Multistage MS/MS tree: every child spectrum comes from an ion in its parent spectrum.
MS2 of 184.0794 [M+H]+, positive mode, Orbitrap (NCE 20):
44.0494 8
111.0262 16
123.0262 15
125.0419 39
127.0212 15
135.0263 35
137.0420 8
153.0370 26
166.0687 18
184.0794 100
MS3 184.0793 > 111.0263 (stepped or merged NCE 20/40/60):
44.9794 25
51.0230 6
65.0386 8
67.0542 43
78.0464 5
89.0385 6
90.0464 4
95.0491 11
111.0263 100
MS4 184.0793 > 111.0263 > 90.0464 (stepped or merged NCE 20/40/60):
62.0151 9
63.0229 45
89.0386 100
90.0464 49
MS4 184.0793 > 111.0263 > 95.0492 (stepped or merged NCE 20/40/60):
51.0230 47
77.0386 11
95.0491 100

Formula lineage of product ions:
C9H14NOS+ -(C3H7NO)-> C6H7S+
formula: C9H13NOS
name: Ulotaront
smiles: CNCC1OCCc2ccsc21
